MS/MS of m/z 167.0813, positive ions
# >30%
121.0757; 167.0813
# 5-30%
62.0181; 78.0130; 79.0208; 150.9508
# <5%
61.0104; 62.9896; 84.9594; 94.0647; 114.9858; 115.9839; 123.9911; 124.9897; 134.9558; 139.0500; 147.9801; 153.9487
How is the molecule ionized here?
[M+H]+
Formula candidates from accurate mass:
C8H10N2O2 (-1.2 ppm)
Empirical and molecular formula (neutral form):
C8H10N2O2
Main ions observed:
121.0757 C7H9N2+
Resolved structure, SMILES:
O=C(O)Cn1ccc(C2CC2)n1
Instrument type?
Orbitrap ID-X
CE:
NCE 20%
